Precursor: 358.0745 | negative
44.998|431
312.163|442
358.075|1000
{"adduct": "[M+Cl]-", "formula": "C13H17N5O3S", "smiles": "Cn1nnnc1-c1cccc(S(=O)(=O)N2CCC(CO)C2)c1", "instrument": "Orbitrap ID-X", "collision_energy": "NCE 15/20/60 merged"}
